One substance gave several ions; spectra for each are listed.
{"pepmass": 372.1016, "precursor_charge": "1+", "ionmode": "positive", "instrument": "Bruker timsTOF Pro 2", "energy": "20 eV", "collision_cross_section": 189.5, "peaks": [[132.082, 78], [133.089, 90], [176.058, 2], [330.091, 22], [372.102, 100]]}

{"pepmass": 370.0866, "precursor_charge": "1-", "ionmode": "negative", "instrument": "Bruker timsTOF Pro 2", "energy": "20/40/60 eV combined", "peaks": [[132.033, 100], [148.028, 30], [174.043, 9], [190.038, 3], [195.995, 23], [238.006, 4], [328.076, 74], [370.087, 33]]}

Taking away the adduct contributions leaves 371.0943 from 372.1016 as [M+H]+; 371.0939 from 370.0866 as [M-H]-.
1. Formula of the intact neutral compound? C18H17N3O4S
2. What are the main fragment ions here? from the [M-H]- precursor, 328.076 C16H14N3O3S-, 238.006 C12H4N3OS-, 174.043 C9H6N2O2-, 132.033 C7H4N2O-
3. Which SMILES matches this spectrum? O=C1CC(=O)Nc2cc(S(=O)(=O)N3CCCc4ccccc43)ccc2N1
